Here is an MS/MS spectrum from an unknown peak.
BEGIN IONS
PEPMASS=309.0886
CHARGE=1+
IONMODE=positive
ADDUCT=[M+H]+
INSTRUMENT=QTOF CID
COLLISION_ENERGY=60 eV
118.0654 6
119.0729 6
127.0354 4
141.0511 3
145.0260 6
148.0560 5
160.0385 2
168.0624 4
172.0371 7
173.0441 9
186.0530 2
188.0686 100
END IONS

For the [M+H]+ case the neutral comes to 309.0886 - 1.0073 = 308.0813 Da.
Candidates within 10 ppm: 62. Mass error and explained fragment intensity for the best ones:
C10H9F5N6 +1.4 ppm, 100%
C12H15F3N2O2S +2.2 ppm, 99%
C10H12N8O2S +3.0 ppm, 100%
C15H14F2N2OS +5.9 ppm, 99%
Fragments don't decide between C12H15F3N2O2S and C10H9F5N6 here. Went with C12H15F3N2O2S (+2.2 ppm, RDBE 5).
Annotated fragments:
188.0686 C9H9F3N+, loss of C3H7NO2S
172.0371 C8H5F3N+, loss of C4H11NO2S
168.0624 C9H8F2N+, loss of C3H8FNO2S
148.0560 C9H7FN+, loss of C3H9F2NO2S
145.0260 C7H4F3+, loss of C5H12N2O2S
127.0354 C7H5F2+, loss of C5H11FN2O2S
119.0729 C8H9N+, loss of C4H7F3NO2S
118.0654 C8H8N+, loss of C4H8F3NO2S
Here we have 1-methanesulfonyl-4-[3-(trifluoromethyl)phenyl]piperazine, C12H15F3N2O2S, whose SMILES is CS(=O)(=O)N1CCN(c2cccc(C(F)(F)F)c2)CC1.
